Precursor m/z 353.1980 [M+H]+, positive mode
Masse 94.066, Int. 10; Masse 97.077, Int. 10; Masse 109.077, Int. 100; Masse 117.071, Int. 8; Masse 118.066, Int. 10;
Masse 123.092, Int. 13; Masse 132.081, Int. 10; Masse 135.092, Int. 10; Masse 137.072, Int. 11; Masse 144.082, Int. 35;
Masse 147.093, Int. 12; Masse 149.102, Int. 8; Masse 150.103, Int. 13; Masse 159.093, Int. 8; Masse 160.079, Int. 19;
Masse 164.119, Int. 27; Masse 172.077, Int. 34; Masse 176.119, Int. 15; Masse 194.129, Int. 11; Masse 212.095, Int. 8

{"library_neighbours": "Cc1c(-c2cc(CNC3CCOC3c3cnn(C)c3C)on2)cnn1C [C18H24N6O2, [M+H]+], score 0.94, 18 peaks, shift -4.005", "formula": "C20H24N4O2", "precursor_ion": "C20H25N4O2+", "fragments": "176.119 C10H14N3+; 172.077 C11H10NO+; 164.119 C9H14N3+; 144.082 C10H10N+; 109.077 C6H9N2+", "groups": "secondary amine, benzene ring, pyrazole", "smiles": "Cc1ccc(-c2cc(CNC3CCOC3c3cn(C)nc3C)on2)cc1", "instrument": "Bruker timsTOF Pro 2", "collision_energy": "40 eV", "ccs": "180.5"}
